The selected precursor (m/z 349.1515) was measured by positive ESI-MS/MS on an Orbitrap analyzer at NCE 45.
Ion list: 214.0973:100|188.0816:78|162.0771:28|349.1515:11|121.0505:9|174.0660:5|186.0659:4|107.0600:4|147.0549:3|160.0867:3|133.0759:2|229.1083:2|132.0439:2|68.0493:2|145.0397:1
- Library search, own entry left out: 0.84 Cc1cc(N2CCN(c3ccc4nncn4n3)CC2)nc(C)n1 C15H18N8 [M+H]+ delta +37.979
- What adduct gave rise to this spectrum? [M+H]+
- Top-ranked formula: C17H16N8O
- Assign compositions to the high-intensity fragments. 214.0973 C12H12N3O+, 188.0816 C10H10N3O+, 186.0659 C10H8N3O+, 174.0660 C9H8N3O+, 162.0771 C7H8N5+, 121.0505 C5H5N4+
- SMILES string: c1coc(-c2ccc(N3CCN(c4ccc5nncn5n4)CC3)nn2)c1
